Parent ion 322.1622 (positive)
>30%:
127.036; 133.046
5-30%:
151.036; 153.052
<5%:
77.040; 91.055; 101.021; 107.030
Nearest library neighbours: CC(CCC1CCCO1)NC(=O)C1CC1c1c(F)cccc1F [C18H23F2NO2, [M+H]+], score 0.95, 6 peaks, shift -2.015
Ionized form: [M+H]+
Possible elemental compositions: C11H21F2N7S (+0.6 ppm), C18H21F2NO2 (+2.8 ppm), C13H19F4N5 (-8.5 ppm); 29 CHNOPSFCl formulas within 10 ppm
What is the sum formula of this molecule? C18H21F2NO2
Candidate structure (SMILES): O=C(NC1C2CCOC2C1(C)C)C1CC1c1c(F)cccc1F
MS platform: Bruker timsTOF Pro 2
CE: 60 eV
CCS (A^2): 172.9
